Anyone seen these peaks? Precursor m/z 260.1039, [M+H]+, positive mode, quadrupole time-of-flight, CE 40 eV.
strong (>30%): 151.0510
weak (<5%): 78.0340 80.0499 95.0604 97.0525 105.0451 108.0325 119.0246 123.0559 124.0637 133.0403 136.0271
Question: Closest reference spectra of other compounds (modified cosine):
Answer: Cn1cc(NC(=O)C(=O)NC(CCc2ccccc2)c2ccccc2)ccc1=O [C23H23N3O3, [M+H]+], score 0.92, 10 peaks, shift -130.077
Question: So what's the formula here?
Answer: C13H13N3O3
Question: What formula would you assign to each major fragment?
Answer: 151.0510 C7H7N2O2+, 133.0403 C7H5N2O+, 124.0637 C6H8N2O+
Question: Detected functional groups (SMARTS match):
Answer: amide, pyridine
Question: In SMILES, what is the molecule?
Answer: Cn1cc(NC(=O)c2cc(C3CC3)on2)ccc1=O
